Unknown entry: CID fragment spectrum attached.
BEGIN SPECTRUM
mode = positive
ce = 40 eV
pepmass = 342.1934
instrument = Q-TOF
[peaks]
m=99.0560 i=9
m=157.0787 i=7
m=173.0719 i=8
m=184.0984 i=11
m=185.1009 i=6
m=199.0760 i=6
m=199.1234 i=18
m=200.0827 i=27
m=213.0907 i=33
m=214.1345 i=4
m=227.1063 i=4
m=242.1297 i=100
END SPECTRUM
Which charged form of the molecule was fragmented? [M+H]+
Which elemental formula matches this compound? C18H23N5O2
SMILES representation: CCCc1c(NC(=O)N2CCNC(=O)C2)cnn1-c1ccc(C)cc1
